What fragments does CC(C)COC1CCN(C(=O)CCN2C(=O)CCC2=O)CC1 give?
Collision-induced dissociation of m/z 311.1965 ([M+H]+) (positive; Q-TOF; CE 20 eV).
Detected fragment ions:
84.081 <14>
137.108 <6>
154.051 <100>
158.155 <13>
237.124 <45>
311.197 <100>
CCS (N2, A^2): 179.3
